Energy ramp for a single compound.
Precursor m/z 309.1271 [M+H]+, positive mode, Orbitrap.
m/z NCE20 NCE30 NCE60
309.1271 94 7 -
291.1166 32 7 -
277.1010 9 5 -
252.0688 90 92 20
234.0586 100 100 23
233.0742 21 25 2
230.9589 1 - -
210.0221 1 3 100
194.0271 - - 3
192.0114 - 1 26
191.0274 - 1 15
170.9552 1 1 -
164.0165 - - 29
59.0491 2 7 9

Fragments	291.1166 C15H19N2O2S+, 234.0586 C12H12NO2S+, 233.0742 C12H13N2OS+, 192.0114 C9H6NO2S+, 191.0274 C9H7N2OS+, 164.0165 C8H6NOS+
Formula	C15H20N2O3S
Name	N-(2-METHOXYETHYL)-2-METHYL-4-OXO-5-PROPYL-4H,5H-THIENO[3,2-C]PYRIDINE-3-CARBOXAMIDE
Smiles	CCCn1ccc2sc(C)c(C(=O)NCCOC)c2c1=O
